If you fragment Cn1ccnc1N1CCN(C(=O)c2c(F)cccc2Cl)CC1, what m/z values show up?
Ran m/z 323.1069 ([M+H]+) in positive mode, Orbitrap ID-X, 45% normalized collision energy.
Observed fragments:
124.087  13 <C6H10N3+>; 156.985  100 <C7H3ClFO+>; 200.027  7 <C9H8ClFNO+>; 226.043  10 <C11H10ClFNO+>; 249.113  4 <C15H13N4+>; 323.107  21 <C15H17ClFN4O+>
